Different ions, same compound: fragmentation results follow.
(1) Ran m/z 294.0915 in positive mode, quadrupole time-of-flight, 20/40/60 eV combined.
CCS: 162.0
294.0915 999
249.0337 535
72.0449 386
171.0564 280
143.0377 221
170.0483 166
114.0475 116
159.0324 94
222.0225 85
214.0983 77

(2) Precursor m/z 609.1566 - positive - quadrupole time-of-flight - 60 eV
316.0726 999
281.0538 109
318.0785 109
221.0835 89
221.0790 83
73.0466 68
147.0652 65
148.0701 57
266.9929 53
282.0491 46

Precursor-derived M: 293.0842 from 294.0915 as [M+H]+, 293.0837 from 609.1566 as [2M+Na]+.
What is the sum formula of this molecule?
C13H15N3O3S
Fragment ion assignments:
from the [2M+Na]+ precursor, 316.0726 C13H15N3NaO3S+
Structure, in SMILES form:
CN(C)C(=O)c1cnn(-c2ccccc2S(C)(=O)=O)c1
Give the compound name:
1-(2-methanesulfonylphenyl)-N,N-dimethyl-1H-pyrazole-4-carboxamide
